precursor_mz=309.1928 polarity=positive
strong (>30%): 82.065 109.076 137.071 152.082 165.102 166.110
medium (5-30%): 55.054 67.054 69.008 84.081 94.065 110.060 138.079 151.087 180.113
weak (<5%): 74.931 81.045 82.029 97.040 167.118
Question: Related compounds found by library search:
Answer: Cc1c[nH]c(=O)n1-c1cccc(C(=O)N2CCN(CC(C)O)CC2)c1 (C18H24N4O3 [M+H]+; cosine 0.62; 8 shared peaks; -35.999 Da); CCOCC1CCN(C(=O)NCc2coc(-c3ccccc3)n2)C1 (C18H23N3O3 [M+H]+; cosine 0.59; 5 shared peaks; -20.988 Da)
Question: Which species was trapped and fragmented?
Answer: [M+H]+
Question: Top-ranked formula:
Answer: C15H24N4O3
Question: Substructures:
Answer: urea, piperidine
Question: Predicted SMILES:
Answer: n1nc(C2CCCCN2C(=O)NCC)oc1C1CCOCC1
Question: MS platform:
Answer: Orbitrap ID-X
Question: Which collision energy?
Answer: NCE 60
